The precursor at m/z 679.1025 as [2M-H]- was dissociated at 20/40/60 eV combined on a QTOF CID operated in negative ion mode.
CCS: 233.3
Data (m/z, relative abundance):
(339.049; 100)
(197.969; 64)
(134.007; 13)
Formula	C14H16N2O4S2
Groups	carboxylic acid, sulfonamide, pyridine, piperidine, thiophene
Name	3-methyl-1-{thieno[3,2-b]pyridine-6-sulfonyl}piperidine-2-carboxylic acid
Smiles	CC1CCCN(S(=O)(=O)c2cnc3ccsc3c2)C1C(=O)O
